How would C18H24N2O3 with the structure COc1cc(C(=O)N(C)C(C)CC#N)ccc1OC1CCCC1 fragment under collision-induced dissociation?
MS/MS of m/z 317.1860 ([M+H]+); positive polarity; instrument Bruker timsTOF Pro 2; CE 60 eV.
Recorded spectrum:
Intense: 151.039 [C8H7O3+], 123.045 [C7H7O2+], 110.036, 108.021
Moderate: 164.071 [C9H10NO2+], 149.048 [C8H7NO2+], 136.016, 134.024, 121.053, 93.034 [C6H5O+], 80.026 [C5H4O+], 77.038 [C6H5+], 68.049 [C4H6N+], 67.054 [C5H7+], 65.039 [C5H5+]
Faint: 106.029 [C6H4NO+], 95.049 [C6H7O+]
Ion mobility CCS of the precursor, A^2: 183.1
